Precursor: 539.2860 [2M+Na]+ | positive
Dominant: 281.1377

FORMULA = C14H18N4O
FRAGMENTS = 281.1377 C14H18N4NaO+
INSTRUMENT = Bruker timsTOF Pro 2
COLLISION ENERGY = 60 eV
CCS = 242.2
